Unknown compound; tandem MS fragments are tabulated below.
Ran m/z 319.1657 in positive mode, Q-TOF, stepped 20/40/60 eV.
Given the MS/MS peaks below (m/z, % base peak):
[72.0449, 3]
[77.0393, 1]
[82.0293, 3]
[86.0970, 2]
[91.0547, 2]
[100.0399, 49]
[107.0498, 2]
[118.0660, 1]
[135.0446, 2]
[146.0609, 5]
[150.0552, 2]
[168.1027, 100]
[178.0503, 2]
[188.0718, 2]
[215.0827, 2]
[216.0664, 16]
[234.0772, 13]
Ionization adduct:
[M+H]+
Molecular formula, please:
C17H22N2O4
Which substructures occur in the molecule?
carboxylic acid, amide, benzene ring
In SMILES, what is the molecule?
Cc1ccc(C(=O)O)cc1NC(=O)CCC(=O)NC1CCCC1
